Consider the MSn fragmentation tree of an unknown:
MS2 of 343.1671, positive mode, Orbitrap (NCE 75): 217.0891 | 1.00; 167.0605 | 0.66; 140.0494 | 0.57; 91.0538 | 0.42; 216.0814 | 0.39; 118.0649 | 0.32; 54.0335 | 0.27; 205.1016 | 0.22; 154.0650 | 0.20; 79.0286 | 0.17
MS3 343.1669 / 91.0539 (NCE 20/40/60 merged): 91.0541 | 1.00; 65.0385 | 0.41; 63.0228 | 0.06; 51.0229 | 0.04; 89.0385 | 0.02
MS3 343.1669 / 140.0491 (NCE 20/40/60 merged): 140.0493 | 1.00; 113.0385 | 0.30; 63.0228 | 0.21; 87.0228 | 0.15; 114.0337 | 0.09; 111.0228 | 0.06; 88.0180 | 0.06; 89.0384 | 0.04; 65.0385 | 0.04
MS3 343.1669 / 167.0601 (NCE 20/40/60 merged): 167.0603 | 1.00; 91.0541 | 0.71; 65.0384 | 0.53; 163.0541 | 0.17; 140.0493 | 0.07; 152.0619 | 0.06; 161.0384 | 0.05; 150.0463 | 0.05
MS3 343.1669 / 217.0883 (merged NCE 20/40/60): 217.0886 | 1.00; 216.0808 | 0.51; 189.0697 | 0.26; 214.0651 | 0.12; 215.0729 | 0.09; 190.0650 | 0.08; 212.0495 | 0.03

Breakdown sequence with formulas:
C20H19N6+, minus C13H12N6 gives C7H7+
What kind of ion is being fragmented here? [M+H]+
Formula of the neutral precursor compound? C20H18N6
SMILES: Cc1ccc(-c2nc3c(N)nnc(N)c3nc2-c2ccc(C)cc2)cc1
